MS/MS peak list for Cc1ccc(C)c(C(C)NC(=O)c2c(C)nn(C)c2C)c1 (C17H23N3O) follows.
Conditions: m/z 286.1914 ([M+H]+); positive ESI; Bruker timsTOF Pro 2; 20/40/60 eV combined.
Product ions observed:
# Large [30-100%]
111.0922, 133.1017, 137.0715, 154.0981, 286.1920
# Medium [5-30%]
91.0546, 105.0704, 115.0546, 117.0703, 118.0777, 131.0859
# Small [0-5%]
70.0652, 77.0386, 79.0543, 103.0549
